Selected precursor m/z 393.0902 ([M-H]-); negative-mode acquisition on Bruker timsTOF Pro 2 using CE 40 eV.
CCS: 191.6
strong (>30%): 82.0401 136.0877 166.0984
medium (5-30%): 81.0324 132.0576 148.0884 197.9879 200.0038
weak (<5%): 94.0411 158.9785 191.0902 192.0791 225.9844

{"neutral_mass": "394.0963", "precursor_ion": "C18H19Cl2N4O2-", "fragments": "200.0038 C9H8Cl2N-, 197.9879 C9H6Cl2N-, 166.0984 C8H12N3O-, 148.0884 C8H10N3-, 136.0877 C7H10N3-, 132.0576 C7H6N3-, 82.0401 C3H4N3-", "formula": "C18H20Cl2N4O2", "rdbe": "10", "groups": "urea; benzene ring; pyrazole; aryl chloride", "smiles": "O=C(Nc1ccnn1CC1CCOC1)N1CCc2cc(Cl)cc(Cl)c2C1", "name": "6,8-dichloro-N-{1-[(oxolan-3-yl)methyl]-1H-pyrazol-5-yl}-1,2,3,4-tetrahydroisoquinoline-2-carboxamide"}
